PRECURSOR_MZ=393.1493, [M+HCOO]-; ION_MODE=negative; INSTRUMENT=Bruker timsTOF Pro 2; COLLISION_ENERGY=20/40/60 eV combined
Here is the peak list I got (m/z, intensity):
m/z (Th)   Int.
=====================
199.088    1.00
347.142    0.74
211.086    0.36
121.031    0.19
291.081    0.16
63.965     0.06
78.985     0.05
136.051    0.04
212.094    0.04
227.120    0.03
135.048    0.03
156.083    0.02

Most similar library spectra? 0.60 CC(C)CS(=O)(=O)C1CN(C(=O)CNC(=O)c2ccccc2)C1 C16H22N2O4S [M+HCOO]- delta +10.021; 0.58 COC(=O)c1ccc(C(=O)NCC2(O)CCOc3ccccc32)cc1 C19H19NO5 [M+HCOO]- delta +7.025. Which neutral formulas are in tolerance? C18H24N2O3S (+1.0 ppm), C13H19F3N6O2 (-3.0 ppm), C14H23F2N4O2P (-4.5 ppm), C11H24F3N4O3P (-7.8 ppm), C16H23F3N2OS (+8.0 ppm); 66 CHNOPSFCl formulas within 10 ppm. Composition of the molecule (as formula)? C18H24N2O3S. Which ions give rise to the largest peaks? 347.142 C18H23N2O3S-; 291.081 C14H15N2O3S-; 211.086 C13H11N2O-; 199.088 C12H11N2O-; 78.985 CH3O2S-. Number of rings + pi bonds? 8. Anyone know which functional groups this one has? sulfone; urea; benzene ring. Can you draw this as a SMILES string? CC(C)(C)S(=O)(=O)CCNC(=O)NCc1ccc2ccccc2c1. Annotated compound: 3-[2-(2-methylpropane-2-sulfonyl)ethyl]-1-[(naphthalen-2-yl)methyl]urea.
